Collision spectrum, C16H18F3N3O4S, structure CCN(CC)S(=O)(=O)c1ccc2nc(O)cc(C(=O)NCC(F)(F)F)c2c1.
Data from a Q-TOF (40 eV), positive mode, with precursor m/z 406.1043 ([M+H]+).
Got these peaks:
406.106 (30) / 335.033 (5) / 287.065 (63) / 286.058 (5) / 271.069 (52) / 270.062 (100) / 269.053 (4) / 259.068 (2) / 253.058 (6) / 241.058 (2) / 213.064 (2) / 188.035 (2) / 160.040 (2) / 128.050 (10) / 72.082 (5)
